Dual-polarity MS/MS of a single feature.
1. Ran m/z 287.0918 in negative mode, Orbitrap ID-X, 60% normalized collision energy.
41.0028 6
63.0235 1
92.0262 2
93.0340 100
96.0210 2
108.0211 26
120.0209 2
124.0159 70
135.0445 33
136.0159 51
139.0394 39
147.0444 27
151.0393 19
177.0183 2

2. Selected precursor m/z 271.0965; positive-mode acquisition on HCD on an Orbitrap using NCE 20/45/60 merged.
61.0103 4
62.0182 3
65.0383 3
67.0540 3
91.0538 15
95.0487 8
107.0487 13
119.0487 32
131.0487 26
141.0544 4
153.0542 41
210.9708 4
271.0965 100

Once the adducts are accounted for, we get 288.0991 from 287.0918 as [M-H]-; 288.0998 from 271.0965 as [M+H-H2O]+.
{"formula": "C16H16O5", "fragments": "from the [M+H-H2O]+ precursor, 153.0542 C8H9O3+, 131.0487 C9H7O+, 119.0487 C8H7O+, 107.0487 C7H7O+, 91.0538 C7H7+", "name": "Loureirin D", "smiles": "COc1cc(O)cc(O)c1CCC(=O)c1ccc(O)cc1"}
